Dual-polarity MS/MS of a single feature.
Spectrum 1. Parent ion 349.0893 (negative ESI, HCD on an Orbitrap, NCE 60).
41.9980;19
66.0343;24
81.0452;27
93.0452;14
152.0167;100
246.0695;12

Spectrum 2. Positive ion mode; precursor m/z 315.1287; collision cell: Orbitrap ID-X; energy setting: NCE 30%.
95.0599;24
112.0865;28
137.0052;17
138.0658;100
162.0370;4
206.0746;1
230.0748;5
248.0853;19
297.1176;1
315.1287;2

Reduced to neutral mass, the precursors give 314.1199 from 349.0893 as [M+Cl]-; 314.1214 from 315.1287 as [M+H]+.
{"formula": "C16H18N4OS", "fragments": "from the [M+Cl]- precursor, 93.0452 C5H5N2-, 81.0452 C4H5N2-, 66.0343 C4H4N-, 41.9980 CNO-", "smiles": "O=C(CC(c1ccsc1)n1cccc1)NCCc1cnc[nH]1"}
